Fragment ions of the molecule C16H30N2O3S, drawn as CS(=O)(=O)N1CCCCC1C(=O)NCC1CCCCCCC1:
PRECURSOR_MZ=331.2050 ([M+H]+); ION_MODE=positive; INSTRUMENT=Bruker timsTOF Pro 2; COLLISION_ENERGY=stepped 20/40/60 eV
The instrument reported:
**Small peaks, below 5%** 83.0732 [C5H9N+] / 142.1600 [C9H20N+]
**Mid-size peaks, 5-30%** 164.0554 / 331.2056 [C16H31N2O3S+]
**Big peaks, above 30% of base peak** 84.0812 [C5H10N+] / 162.0593 [C6H12NO2S+]
Collision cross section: 181.1
